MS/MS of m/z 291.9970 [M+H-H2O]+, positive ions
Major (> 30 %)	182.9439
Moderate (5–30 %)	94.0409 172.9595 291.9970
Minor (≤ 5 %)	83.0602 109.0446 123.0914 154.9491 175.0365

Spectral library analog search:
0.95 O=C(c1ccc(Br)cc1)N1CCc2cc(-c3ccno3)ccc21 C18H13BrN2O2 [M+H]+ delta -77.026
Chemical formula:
C13H12BrNO3
Molecular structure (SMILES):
O=C(NCC(O)c1ccoc1)c1ccccc1Br
Instrument:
Orbitrap ID-X
Which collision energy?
merged NCE 20/30/60
